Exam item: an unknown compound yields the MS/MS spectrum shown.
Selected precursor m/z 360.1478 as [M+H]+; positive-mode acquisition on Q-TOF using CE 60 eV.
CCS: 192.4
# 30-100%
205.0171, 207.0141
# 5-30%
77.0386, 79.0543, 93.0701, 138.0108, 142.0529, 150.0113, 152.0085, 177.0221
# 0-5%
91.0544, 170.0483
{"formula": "C19H22ClN3O2", "name": "{1-[1-(3-chlorophenyl)-1H-imidazole-4-carbonyl]-1-azaspiro[3.5]nonan-7-yl}methanol", "smiles": "c1(-n2cnc(C(=O)N3CCC34CCC(CO)CC4)c2)cccc(Cl)c1"}
